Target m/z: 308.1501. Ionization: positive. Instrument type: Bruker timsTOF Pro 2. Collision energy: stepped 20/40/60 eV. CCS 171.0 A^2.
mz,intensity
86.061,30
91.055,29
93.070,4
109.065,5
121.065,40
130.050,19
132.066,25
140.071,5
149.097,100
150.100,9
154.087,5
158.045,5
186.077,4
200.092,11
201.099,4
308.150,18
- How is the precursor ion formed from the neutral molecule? [M+H]+
- Proposed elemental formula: C16H21NO5
- Unsaturation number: 7
- Which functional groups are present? carboxylic acid, amide, benzene ring, morpholine
- Please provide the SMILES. N1(C(=O)C(CC)Oc2cccc(C)c2)CCOC(C(=O)O)C1
- Identified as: 4-[2-(3-methylphenoxy)butanoyl]morpholine-2-carboxylic acid
